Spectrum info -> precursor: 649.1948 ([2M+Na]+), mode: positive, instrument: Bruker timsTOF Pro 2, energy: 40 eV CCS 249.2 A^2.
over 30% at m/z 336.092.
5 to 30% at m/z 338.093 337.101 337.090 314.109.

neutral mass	313.1031
formula	C12H19N5OS2
